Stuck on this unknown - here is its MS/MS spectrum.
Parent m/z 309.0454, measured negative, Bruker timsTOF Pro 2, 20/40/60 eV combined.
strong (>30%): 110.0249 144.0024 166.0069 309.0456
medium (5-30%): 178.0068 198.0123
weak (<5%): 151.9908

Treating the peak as [M-H]- leaves a neutral of 309.0454 + 1.0073 = 310.0527 Da.
Accurate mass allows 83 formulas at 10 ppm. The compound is C14H12ClFN2O3 (+2.0 ppm, 9 rings plus double bonds).
Product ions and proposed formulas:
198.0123 C9H6ClFNO-, loss of C5H5NO2
178.0068 C9H5ClNO-, loss of C5H6FNO2
166.0069 C8H5ClNO-, loss of C6H6FNO2
144.0024 C6H4ClFN-, loss of C8H7NO3
110.0249 C5H4NO2-, loss of C9H7ClFNO
Cleavage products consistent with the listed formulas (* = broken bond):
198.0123 *CCC(=O)Nc1cccc(Cl)c1F
178.0068 *CCC(=O)Nc1cccc(Cl)c1*
166.0069 *CC(=O)Nc1cccc(Cl)c1*
144.0024 *Nc1cccc(Cl)c1F
So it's O=C(CCNC(=O)c1ccco1)Nc1cccc(Cl)c1F, which fits C14H12ClFN2O3.
